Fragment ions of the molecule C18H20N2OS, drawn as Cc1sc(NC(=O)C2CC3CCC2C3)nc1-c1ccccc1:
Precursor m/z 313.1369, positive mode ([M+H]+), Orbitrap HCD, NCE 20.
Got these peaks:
dominant (>30%): 191.064 [C10H11N2S+] 313.137 [C18H21N2OS+]
intermediate (5-30%): 228.042
minor (<5%): 95.085 [C7H11+]
